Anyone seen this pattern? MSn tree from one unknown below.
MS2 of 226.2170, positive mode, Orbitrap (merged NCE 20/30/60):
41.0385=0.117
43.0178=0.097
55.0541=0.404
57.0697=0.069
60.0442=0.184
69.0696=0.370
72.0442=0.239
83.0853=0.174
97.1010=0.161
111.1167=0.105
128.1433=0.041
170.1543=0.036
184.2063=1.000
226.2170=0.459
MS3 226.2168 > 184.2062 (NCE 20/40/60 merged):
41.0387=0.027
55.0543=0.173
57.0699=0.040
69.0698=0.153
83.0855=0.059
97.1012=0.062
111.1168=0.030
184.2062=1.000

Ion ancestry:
C14H28NO+ -(C2H2O)-> C12H26N+
What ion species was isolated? [M+H-H2O]+
Composition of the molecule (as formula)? C14H29NO2
Assigned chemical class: Organic oxygen compounds > Organooxygen compounds > Alcohols and polyols
SMILES: CC(=O)NCCCCCCCCCC(C)(C)O
